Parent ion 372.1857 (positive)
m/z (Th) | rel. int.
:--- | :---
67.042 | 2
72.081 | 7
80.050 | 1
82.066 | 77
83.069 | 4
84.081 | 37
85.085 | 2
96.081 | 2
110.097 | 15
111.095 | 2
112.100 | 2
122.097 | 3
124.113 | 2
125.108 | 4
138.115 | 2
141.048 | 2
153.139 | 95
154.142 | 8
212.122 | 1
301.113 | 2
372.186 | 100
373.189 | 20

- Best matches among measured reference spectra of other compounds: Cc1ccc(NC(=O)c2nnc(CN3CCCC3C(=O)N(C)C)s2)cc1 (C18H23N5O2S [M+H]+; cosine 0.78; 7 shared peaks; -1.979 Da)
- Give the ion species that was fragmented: [M+H]+
- Enter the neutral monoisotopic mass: 371.1780
- Composition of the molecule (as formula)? C19H25N5OS
- Give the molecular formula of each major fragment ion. 153.139 C9H17N2+, 110.097 C7H12N+, 84.081 C5H10N+, 82.066 C5H8N+, 72.081 C4H10N+
- Identify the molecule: 5-({[1,3'-bipyrrolidin]-1'-yl}methyl)-N-(4-methylphenyl)-1,3,4-thiadiazole-2-carboxamide
- Proposed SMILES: Cc1ccc(NC(=O)c2nnc(CN3CCC(N4CCCC4)C3)s2)cc1
- Which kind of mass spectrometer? Bruker timsTOF Pro 2
- Collision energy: 20/40/60 eV combined
- CCS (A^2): 195.8
